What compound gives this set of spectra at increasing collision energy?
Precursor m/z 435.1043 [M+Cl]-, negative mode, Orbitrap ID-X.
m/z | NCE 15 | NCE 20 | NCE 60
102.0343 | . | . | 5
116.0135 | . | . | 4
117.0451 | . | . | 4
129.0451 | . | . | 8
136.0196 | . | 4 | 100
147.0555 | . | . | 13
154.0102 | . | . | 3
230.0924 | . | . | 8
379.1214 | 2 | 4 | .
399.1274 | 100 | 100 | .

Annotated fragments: 399.1274 C20H17F2N4O3-; 147.0555 C8H7N2O-. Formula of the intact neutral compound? C20H18F2N4O3. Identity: N-(2,4-DIFLUOROPHENYL)-2-[3-(MORPHOLINE-4-CARBONYL)-1H-INDAZOL-1-YL]ACETAMIDE. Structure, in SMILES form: O=C(c1nn(CC(=O)Nc2ccc(F)cc2F)c2ccccc12)N1CCOCC1.
